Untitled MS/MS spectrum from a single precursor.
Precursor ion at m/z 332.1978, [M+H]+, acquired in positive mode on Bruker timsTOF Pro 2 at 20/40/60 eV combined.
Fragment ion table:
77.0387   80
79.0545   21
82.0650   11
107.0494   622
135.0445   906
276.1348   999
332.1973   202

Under [M+H]+, neutral M equals 332.1978 - 1.0073 = 331.1905 Da.
Even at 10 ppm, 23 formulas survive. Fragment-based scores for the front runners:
C11H25N9OS +0.7 ppm, 100%
C18H25N3O3 +2.8 ppm, 100%
C13H26ClN7O +5.4 ppm, 100%
Coverage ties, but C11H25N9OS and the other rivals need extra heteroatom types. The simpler C18H25N3O3 is right (+2.8 ppm; RDBE 8).
Key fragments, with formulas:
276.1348 C14H18N3O3+, loss of butene (C4H8)
135.0445 C8H7O2+, loss of C10H19N3O
107.0494 C7H7O+, loss of C11H19N3O2
77.0387 C6H5+, loss of C12H21N3O3; phenyl
Bond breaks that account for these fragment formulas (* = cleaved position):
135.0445 *Cc1ccc(C(=O)O*)cc1
107.0494 *C(=O)c1ccc(*)cc1
77.0387 *c1ccc(*)cc1
Solution: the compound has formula C18H25N3O3 and SMILES CC(C)(C)OC(=O)c1ccc(CNc2nnc(C(C)(C)C)o2)cc1.
